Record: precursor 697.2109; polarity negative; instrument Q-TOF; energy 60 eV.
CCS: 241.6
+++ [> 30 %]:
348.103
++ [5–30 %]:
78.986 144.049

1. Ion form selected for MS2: [2M-H]-
2. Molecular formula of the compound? C16H19N3O4S
3. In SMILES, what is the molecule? CS(=O)(=O)NC1CCCN(C(=O)c2cc(O)nc3ccccc23)C1
